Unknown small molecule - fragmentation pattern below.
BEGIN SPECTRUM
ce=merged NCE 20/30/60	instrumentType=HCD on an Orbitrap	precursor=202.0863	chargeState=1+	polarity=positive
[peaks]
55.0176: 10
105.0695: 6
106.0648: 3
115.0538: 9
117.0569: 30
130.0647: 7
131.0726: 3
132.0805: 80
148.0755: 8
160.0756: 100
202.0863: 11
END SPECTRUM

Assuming [M+H-H2O]+, what neutral mass results? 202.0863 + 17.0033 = 219.0896 Da.
4 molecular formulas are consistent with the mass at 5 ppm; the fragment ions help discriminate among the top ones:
C12H13NO3 +0.2 ppm, 100%
C7H14ClN5O +4.1 ppm, 43%
C6H14N5O2P +4.9 ppm, 100%
Parsimony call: C12H13NO3 (+0.2 ppm, RDBE 7) beats C6H14N5O2P, which covers the fragments equally but needs more heteroatom kinds.
Main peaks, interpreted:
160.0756 C10H10NO+, loss of C2H2O
148.0755 C9H10NO+, loss of C3H2O
132.0805 C9H10N+, loss of C3H2O2
130.0647 C9H8N+, loss of C3H4O2
117.0569 C8H7N+, loss of C4H5O2
115.0538 C9H7+, loss of C3H5NO2
106.0648 C7H8N+, loss of C5H4O2
105.0695 C8H9+, loss of C4H3NO2
55.0176 C3H3O+, loss of C9H9NO
These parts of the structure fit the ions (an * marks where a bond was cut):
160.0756 *CN1C(=O)CCc2ccccc21
148.0755 *N1C(=O)CCc2ccccc21
105.0695 *CCc1ccccc1*
Result: 3-(2-oxo-1,2,3,4-tetrahydroquinolin-1-yl)propanoic acid | C12H13NO3 | O=C(O)CCN1C(=O)CCc2ccccc21
